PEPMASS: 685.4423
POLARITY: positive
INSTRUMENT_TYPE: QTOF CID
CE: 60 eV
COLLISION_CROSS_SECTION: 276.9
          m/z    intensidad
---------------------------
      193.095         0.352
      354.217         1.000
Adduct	[2M+Na]+
Formula	C19H29N3O2
Smiles	O=C(NC(C)C(=O)NC(C)CC)N1CC(c2ccccc2)CC1C
Name	N-(butan-2-yl)-2-[(2-methyl-4-phenylpyrrolidine-1-carbonyl)amino]propanamide
